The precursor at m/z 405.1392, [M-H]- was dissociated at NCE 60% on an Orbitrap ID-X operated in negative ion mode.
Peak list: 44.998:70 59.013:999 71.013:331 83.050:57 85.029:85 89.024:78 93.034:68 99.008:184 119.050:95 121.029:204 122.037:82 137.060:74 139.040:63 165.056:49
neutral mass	406.1475
precursor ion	C17H25O11-
fragments	122.037 C7H6O2-; 121.029 C7H5O2-; 119.050 C8H7O-; 99.008 C4H3O3-; 89.024 C3H5O3-; 85.029 C4H5O2-; 71.013 C3H3O2-; 59.013 C2H3O2-
diagnostic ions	59.013 = acetate or sugar cross-ring ion
formula	C17H26O11
rdbe	5
class	Terpene glycosides
np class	Terpenoids / Monoterpenoids
groups	ester, alcohol, glycoside
smiles	C12C(OC3OC(CO)C(O)C(O)C3O)OC=CC1(O)C(O)CC2(C)OC(C)=O
name	8-O-Acetylharpagide
reported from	Ajuga decumbens, Ajuga reptans, Scrophularia scorodonia, Ajuga taiwanensis, among others
